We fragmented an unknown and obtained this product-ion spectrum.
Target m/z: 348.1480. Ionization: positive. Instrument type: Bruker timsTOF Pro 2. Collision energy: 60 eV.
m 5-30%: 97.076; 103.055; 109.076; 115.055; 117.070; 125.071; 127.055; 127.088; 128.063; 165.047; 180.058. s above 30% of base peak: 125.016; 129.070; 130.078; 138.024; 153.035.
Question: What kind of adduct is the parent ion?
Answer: [M+H]+
Question: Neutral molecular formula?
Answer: C18H22ClN3O2
Question: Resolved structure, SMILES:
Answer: Cc1nn(C)c(C)c1OCC(=O)N1CCC(c2ccc(Cl)cc2)C1
